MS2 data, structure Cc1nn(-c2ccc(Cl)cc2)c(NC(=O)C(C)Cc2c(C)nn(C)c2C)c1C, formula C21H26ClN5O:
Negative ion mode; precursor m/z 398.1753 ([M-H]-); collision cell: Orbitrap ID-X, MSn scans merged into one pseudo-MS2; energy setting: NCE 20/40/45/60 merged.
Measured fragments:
strong (>30%): 136.0516 [C6H6N3O-] 220.0646 [C11H11ClN3-] 398.1752 [C21H25ClN5O-]
medium (5-30%): 41.9984 [CNO-] 52.0192 [C3H2N-] 121.0408 [C6H5N2O-] 126.9956 151.0069 258.0802 [C14H13ClN3-] 260.0595 [C13H11ClN3O-]
weak (<5%): 64.0066 79.0302 80.0506 [C5H6N-] 126.0117 175.0069 211.0749
